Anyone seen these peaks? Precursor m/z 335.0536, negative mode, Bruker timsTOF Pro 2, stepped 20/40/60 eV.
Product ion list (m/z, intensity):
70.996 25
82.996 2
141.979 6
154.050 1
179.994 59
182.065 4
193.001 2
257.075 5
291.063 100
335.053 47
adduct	[M-H]-
formula	C15H16N2O3S2
smiles	Cc1nc(-c2cccs2)sc1C(=O)N1CCCCC1C(=O)O
